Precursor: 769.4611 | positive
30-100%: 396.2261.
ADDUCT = [2M+Na]+
FORMULA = C21H31N3O3
FRAGMENTS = 396.2261 C21H31N3NaO3+
RDBE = 8
INSTRUMENT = Bruker timsTOF Pro 2
COLLISION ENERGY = 40 eV
CCS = 271.9
